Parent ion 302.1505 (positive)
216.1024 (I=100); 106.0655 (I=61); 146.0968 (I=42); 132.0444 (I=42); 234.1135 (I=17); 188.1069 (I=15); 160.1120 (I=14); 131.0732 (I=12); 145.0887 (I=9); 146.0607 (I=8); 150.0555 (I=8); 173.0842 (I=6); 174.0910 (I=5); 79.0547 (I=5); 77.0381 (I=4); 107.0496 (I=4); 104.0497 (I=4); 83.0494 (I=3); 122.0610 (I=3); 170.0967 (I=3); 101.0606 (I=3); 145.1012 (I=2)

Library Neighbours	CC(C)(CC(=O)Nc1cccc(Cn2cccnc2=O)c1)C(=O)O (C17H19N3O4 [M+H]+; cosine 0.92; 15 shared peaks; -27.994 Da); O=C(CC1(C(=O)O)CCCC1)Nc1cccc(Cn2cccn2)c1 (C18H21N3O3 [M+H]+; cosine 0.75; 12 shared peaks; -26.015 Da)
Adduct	[M+H]+
Candidate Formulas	C10H25Cl2N5O (-1.3 ppm), C16H19N3O3 (+1.9 ppm), C9H24FN5OS2 (+8.6 ppm); 30 CHNOPSFCl formulas within 10 ppm
Formula	C16H19N3O3
Fragments	234.1135 C13H16NO3+; 216.1024 C13H14NO2+; 188.1069 C12H14NO+; 160.1120 C11H14N+; 146.0968 C10H12N+; 132.0444 C8H6NO+; 131.0732 C9H9N+; 106.0655 C7H8N+
Smiles	CC(C)(CC(=O)Nc1cccc(Cn2cccn2)c1)C(=O)O
Instrument	Bruker timsTOF Pro 2
Collision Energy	40 eV
Ccs	169.0
